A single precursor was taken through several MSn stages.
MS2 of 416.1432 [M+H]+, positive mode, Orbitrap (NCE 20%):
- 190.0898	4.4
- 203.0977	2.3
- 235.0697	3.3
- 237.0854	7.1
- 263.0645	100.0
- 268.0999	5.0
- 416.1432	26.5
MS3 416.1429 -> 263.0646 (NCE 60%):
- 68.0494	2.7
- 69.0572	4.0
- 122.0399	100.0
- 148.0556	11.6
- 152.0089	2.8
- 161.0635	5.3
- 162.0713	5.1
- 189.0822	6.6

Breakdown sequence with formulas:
C21H23FN3O3S+ -(C8H11NO2)-> C13H12FN2OS+
Formula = C21H22FN3O3S
Smiles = Fc1cccc(C2=NC(C)(C)N=C2SCC(=O)Nc2ccc(OC)c(OC)c2)c1
